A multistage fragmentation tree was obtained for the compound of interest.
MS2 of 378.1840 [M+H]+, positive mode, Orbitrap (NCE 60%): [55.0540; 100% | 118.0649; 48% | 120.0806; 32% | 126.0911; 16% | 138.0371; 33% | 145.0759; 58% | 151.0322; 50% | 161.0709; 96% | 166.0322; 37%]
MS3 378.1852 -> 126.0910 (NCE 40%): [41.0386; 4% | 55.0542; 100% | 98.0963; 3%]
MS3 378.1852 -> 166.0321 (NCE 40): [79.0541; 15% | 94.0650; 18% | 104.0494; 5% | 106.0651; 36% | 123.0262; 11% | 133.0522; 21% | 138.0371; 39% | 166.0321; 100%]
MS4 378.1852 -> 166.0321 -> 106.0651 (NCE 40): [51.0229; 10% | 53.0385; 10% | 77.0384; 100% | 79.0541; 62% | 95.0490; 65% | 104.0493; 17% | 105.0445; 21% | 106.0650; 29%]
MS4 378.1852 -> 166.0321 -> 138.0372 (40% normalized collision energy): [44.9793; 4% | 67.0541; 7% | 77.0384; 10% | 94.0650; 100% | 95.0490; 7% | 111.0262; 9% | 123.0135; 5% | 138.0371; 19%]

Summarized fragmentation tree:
C19H28N3O3S+ -(C12H16N2O2S)-> C7H12NO+
C19H28N3O3S+ -(C11H20N2O2)-> C8H8NOS+ -(COS)-> C7H8N+
C19H28N3O3S+ -(C11H20N2O2)-> C8H8NOS+ -(CO)-> C7H8NS+
Question: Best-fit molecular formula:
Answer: C19H27N3O3S
Question: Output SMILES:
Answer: CCCCN1N=C(C(=O)N2CCCCCC2)S(=O)(=O)c2ccc(C)cc21
Question: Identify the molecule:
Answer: 1-AZEPANYL(1-BUTYL-7-METHYL-4,4-DIOXIDO-1H-4,1,2-BENZOTHIADIAZIN-3-YL)METHANONE
